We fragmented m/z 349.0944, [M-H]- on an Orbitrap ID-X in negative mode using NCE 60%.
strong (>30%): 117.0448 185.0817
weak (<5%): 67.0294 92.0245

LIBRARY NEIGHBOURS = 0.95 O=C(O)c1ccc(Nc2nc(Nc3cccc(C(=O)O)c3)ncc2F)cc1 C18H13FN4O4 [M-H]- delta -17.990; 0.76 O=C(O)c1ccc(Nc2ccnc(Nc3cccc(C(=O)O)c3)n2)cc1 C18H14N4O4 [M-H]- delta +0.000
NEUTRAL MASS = 350.1015
FORMULA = C18H14N4O4
SMILES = c1ccc(C(=O)O)cc1Nc1nccc(Nc2cccc(C(=O)O)c2)n1
